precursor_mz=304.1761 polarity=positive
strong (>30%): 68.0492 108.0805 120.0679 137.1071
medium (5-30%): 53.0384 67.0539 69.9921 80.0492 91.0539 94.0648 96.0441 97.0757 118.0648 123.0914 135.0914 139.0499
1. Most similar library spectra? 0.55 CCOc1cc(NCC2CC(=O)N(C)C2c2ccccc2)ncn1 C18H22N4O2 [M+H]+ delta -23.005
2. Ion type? [M+H]+
3. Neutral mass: 303.1695
4. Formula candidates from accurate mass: C10H21F4N5O (+2.0 ppm), C15H21N5O2 (-2.3 ppm), C7H23ClFN9O (-3.3 ppm); 7 CHNOPSFCl formulas within 5 ppm
5. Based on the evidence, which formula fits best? C15H21N5O2
6. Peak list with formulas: 139.0499 C6H7N2O2+, 137.1071 C8H13N2+, 135.0914 C8H11N2+, 123.0914 C7H11N2+, 120.0679 C7H8N2+, 118.0648 C8H8N+, 96.0441 C5H6NO+, 68.0492 C4H6N+
7. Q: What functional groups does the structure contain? urea; pyrimidine
8. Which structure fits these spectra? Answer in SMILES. Cc1nc(NC(=O)N(C)Cc2cnc(C(C)C)nc2)oc1C
9. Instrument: Orbitrap ID-X
10. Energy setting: NCE 60%
